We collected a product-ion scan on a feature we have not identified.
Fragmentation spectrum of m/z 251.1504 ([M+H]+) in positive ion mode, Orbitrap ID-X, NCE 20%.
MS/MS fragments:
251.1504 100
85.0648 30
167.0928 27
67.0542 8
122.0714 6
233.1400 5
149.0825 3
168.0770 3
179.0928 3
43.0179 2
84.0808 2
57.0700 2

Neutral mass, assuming [M+H]+: 251.1504 - 1.0073 = 250.1431 Da.
There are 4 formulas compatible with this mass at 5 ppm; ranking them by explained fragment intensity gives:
C12H18N4O2 +0.6 ppm, 100%
C12H26OS2 +2.5 ppm, 76%
C9H19FN4O3 -4.0 ppm, 54%
C7H19ClN8 +4.0 ppm, 46%
The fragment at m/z 122.0714 argues against C12H26OS2, since only C12H18N4O2 gives a fit, namely C6H8N3+.
The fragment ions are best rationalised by C12H18N4O2 (delta +0.6 ppm, RDBE 6).
Proposed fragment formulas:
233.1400 C12H17N4O+, loss of water (H2O)
167.0928 C7H11N4O+, loss of C5H8O
149.0825 C7H9N4+, loss of C5H10O2
122.0714 C6H8N3+, loss of C6H11NO2
85.0648 C5H9O+, loss of C7H10N4O
67.0542 C5H7+, loss of C7H12N4O2
Structural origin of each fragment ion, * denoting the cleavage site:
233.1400 *CCCC(*)CNC(=O)c1cc(C)nc(NC)n1
167.0928 *NC(=O)c1cc(C)nc(NC)n1
122.0714 *c1cc(C)nc(NC)n1
85.0648 *CC1CCCO1
Identified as CNc1nc(C)cc(C(=O)NCC2CCCO2)n1 (molecular formula C12H18N4O2).
Other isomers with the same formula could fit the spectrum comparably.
